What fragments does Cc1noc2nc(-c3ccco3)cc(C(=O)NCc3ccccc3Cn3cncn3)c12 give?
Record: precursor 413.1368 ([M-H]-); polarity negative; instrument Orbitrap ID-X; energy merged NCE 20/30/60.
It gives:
41.9981(17)
65.0027(6)
68.0250(100)
102.0344(28)
114.0343(5)
120.0449(19)
144.0450(3)
158.0242(94)
199.0509(16)
213.0781(4)
215.0459(2)
241.0487(2)
242.0568(10)
413.1364(64)
